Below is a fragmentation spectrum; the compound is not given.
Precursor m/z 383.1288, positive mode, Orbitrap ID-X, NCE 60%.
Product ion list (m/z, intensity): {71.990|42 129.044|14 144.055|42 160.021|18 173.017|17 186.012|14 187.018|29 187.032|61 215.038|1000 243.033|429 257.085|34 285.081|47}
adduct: [M+H]+
formula: C18H18N6O2S
smiles: c12nnc(SCC(=O)Nc3cc(C)on3)nc1n(C(C)C)c1ccccc21
